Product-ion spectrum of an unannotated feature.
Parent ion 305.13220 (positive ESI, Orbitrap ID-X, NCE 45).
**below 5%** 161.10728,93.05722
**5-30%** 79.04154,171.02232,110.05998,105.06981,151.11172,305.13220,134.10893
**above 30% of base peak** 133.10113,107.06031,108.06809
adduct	[M+H]+
neutral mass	304.1245
precursor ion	C16H21N2O2S+
fragments	171.02232 C6H7N2O2S+, 133.10113 C10H13+, 108.06809 C6H8N2+, 107.06031 C6H7N2+, 79.04154 C5H5N+
formula	C16H20N2O2S
rdbe	8
groups	sulfonamide, benzene ring, pyridine
smiles	Cc1cc(C)c(C)c(S(=O)(=O)NCc2ccccn2)c1C
